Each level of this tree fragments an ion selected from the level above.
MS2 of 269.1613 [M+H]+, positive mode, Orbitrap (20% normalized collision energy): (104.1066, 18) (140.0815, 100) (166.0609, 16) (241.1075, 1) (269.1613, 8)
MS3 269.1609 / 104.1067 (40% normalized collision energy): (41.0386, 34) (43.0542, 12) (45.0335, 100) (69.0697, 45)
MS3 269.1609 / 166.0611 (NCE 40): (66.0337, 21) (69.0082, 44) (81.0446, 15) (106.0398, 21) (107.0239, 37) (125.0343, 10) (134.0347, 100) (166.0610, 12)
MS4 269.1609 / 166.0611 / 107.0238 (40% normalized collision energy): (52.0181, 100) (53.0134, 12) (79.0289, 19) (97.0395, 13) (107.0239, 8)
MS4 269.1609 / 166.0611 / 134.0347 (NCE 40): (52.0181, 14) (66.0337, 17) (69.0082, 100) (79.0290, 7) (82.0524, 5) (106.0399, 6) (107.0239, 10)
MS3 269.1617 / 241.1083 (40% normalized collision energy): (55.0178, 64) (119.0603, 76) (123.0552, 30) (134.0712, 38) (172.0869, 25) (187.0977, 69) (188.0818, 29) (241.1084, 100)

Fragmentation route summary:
C12H21N4O3+, minus C7H7N3O2 gives C5H14NO+
C12H21N4O3+, minus C5H13NO gives C7H8N3O2+, minus C2H5NO gives C5H3N2O+
C12H21N4O3+, minus C5H13NO gives C7H8N3O2+, minus CH4O gives C6H4N3O+
FORMULA: C12H20N4O3
SMILES: COCc1ccnc(NC(=O)NC(CO)C(C)C)n1
